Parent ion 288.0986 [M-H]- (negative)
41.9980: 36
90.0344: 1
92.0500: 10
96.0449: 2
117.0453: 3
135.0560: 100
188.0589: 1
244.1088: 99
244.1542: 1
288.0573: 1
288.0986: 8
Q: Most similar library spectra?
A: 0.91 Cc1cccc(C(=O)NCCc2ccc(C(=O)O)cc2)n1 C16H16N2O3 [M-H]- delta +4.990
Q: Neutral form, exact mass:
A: 289.1063
Q: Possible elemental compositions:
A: C14H15N3O4 (-1.3 ppm), C8H21Cl2N5O2 (-4.7 ppm), C14H18ClF2NO (+4.8 ppm); 13 CHNOPSFCl formulas within 5 ppm
Q: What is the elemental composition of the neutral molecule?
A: C14H15N3O4
Q: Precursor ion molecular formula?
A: C14H14N3O4-
Q: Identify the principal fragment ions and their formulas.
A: 244.1088 C13H14N3O2-, 135.0560 C7H7N2O-, 92.0500 C6H6N-, 41.9980 CNO-
Q: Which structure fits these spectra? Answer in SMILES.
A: C(NC(=O)c1ccc(C(=O)O)c(C)n1)c1c(C)noc1C
Q: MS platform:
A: Orbitrap ID-X
Q: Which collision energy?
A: stepped or merged NCE 20/30/60
